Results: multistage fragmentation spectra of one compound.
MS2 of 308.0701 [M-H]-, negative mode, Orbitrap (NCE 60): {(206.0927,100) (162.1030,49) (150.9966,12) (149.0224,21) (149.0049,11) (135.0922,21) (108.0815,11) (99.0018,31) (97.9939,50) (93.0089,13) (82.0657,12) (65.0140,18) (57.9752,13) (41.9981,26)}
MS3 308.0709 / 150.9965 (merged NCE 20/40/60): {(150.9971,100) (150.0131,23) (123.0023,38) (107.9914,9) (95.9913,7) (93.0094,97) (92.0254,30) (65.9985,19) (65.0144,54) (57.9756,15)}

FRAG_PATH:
C13H14N3O4S-, minus C7H11NO3 gives C6H3N2OS-
formula	C13H15N3O4S
smiles	CC(C)CC(NC(=O)c1cnc2sccn2c1=O)C(=O)O
